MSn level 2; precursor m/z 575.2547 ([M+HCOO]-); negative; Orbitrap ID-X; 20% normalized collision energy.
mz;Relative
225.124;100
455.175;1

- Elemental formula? C27H38N4O5S
- Which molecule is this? (S,R,S)-AHPC-Boc
- Inferred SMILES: Cc1ncsc1-c1ccc(CNC(=O)C2CC(O)CN2C(=O)C(NC(=O)OC(C)(C)C)C(C)(C)C)cc1
